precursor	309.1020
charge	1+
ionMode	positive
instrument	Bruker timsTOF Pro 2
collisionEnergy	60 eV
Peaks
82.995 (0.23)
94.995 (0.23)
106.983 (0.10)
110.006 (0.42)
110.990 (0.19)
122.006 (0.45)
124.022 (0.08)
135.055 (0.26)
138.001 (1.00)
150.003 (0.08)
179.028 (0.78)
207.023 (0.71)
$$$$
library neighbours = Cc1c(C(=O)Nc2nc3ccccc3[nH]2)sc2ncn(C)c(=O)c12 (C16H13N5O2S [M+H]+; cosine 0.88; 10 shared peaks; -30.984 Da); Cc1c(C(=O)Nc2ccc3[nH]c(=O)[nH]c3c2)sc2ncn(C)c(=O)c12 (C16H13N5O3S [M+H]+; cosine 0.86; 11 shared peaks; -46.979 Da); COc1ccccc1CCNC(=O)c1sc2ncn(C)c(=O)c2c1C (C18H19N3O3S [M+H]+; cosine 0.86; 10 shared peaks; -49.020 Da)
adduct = [M+H]+
formula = C13H16N4O3S
fragments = 207.023 C9H7N2O2S+, 179.028 C8H7N2OS+, 150.003 C7H4NOS+
smiles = CC(=O)NCCNC(=O)c1sc2ncn(C)c(=O)c2c1C
